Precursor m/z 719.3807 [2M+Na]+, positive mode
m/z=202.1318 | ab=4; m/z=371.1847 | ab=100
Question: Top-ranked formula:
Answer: C21H24N4O
Question: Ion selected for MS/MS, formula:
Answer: C42H48N8NaO2+
Question: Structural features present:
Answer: amide, benzene ring, pyridine, piperidine, pyrazole
Question: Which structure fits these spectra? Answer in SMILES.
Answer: Cc1cnn(CC2CCCCN2C(=O)Cc2cccc3cccnc23)c1
Question: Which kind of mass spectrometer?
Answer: Bruker timsTOF Pro 2
Question: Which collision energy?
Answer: 20/40/60 eV combined
Question: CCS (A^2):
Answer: 261.6
